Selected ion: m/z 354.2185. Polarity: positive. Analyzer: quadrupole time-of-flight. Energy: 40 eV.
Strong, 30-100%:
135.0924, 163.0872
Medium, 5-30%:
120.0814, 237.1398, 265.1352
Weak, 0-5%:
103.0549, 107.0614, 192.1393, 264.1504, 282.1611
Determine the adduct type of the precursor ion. [M+H]+
Formula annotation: C21H27N3O2
Which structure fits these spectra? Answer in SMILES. CC1(C)COC(c2ccccc2)CN1C(=O)Cc1n[nH]c2c1CCCC2
What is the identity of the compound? 1-(5,5-dimethyl-2-phenylmorpholin-4-yl)-2-(4,5,6,7-tetrahydro-1H-indazol-3-yl)ethan-1-one
